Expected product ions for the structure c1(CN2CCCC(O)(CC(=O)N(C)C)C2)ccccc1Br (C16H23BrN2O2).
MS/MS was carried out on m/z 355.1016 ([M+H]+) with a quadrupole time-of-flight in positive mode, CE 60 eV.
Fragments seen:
mz <- c(72.0445, 89.0387, 90.0465, 94.0651, 95.0735, 96.0810, 152.1071, 168.9655)
intensity <- c(4, 13, 29, 3, 2, 4, 2, 100)
CCS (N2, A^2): 170.3
